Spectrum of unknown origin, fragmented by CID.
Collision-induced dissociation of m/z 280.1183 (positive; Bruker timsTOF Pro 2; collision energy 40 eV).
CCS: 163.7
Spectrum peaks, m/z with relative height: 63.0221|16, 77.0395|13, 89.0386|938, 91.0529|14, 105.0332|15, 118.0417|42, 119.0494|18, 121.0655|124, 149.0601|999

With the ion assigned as [M+H]+, the free molecule has mass 280.1183 - 1.0073 = 279.1110.
We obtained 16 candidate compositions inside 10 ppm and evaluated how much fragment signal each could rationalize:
C14H17NO5 +1.3 ppm, 100%
C15H13N5O -3.5 ppm, 100%
C7H15ClFN9 -4.6 ppm, 57%
C12H14FN5O2 -7.6 ppm, 100%
C13H18N3O2P -9.5 ppm, 100%
Tied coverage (C14H17NO5 / C15H13N5O). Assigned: C14H17NO5 | +1.3 ppm | RDBE 7
Given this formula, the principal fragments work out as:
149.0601 C9H9O2+, loss of C5H9NO3
121.0655 C8H9O+, loss of C6H9NO4
118.0417 C8H6O+, loss of C6H12NO4
89.0386 C7H5+, loss of C7H13NO5
Interpreted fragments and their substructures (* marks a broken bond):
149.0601 *C(=O)c1ccc(COC)cc1
121.0655 *c1ccc(COC)cc1
118.0417 *Cc1ccc(C(*)=O)cc1
89.0386 *Cc1ccc(*)cc1
Best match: COCc1ccc(C(=O)N2CCOCC2C(=O)O)cc1 [C14H17NO5]
The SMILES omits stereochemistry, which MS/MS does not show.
